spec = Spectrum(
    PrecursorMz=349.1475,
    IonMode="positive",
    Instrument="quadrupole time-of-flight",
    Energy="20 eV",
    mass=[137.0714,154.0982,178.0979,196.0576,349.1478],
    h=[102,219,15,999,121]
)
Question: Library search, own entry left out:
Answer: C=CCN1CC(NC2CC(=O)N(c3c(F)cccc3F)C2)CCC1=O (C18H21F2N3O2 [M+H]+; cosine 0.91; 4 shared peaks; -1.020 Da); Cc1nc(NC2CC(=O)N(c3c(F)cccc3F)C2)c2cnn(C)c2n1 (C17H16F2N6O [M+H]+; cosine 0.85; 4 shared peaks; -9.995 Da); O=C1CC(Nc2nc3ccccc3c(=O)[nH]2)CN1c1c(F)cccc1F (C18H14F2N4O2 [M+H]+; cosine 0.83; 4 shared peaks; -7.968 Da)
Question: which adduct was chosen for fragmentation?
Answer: [M+H]+
Question: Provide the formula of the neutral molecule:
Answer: C17H18F2N4O2
Question: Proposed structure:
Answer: CC(C)c1[nH]ncc1C(=O)NC1CC(=O)N(c2c(F)cccc2F)C1
